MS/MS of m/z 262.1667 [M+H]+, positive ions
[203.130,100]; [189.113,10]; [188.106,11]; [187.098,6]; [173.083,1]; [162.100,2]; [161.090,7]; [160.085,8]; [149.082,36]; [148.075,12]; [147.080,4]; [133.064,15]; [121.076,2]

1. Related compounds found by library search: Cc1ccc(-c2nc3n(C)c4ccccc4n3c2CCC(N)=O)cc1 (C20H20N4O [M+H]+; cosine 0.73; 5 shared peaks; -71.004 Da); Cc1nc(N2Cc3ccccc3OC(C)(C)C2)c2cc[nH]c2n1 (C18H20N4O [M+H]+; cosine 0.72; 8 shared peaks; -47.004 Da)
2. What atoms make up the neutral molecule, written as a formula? C13H19N5O
3. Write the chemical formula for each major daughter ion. 203.130 C11H15N4+; 189.113 C10H13N4+; 187.098 C10H11N4+; 149.082 C7H9N4+
4. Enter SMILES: CNC(=O)C(Nc1ccnc2c1cnn2C)C(C)C
5. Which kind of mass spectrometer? Bruker timsTOF Pro 2
6. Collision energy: 40 eV
7. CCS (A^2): 162.7
